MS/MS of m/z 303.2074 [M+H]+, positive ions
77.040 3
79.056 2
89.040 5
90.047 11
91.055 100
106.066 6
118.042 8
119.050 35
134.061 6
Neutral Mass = 302.1994
Formula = C18H26N2O2
Fragments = 134.061 C8H8NO+, 119.050 C8H7O+, 118.042 C8H6O+, 91.055 C7H7+, 90.047 C7H6+
Smiles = CC(C)CNC(=O)c1cccc(CN2CC(O)C3(CC3)C2)c1
Instrument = Bruker timsTOF Pro 2
Collision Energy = 60 eV
Ccs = 186.7
